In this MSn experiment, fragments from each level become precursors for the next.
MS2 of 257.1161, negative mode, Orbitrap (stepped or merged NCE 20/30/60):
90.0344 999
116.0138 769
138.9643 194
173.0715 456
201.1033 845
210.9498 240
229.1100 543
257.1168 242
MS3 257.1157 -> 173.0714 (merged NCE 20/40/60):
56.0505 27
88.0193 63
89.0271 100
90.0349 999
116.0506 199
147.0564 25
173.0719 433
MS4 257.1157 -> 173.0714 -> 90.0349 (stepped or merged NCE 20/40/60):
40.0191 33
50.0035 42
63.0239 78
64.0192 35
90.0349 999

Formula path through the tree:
C12H13N6O- -(C2H4N4)-> C10H9N2O- -(C4H5NO)-> C6H4N-
{"adduct": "[M-H]-", "formula": "C12H14N6O", "smiles": "CN(C(=O)c1ccc(-c2nn[nH]n2)cn1)C1CCC1"}
